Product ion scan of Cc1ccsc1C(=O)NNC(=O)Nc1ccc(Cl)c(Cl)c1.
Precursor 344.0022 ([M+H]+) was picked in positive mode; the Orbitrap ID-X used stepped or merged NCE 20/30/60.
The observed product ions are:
53.038 | 5
97.010 | 11 C5H5S+
99.026 | 19 C5H7S+
105.070 | 5
125.005 | 100 C6H5OS+
157.043 | 38 C6H9N2OS+
183.022 | 7 C7H7N2O2S+
